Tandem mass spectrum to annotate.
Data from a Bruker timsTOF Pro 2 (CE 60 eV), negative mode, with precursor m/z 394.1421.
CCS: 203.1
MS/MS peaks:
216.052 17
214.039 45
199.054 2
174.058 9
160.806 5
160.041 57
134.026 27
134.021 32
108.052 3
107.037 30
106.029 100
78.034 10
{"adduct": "[M-H]-", "formula": "C21H21N3O5", "smiles": "CCN(CC(=O)Nc1ccc(OC)cc1)C(=O)c1ccc2c(c1)C(=O)N(C)C2=O"}
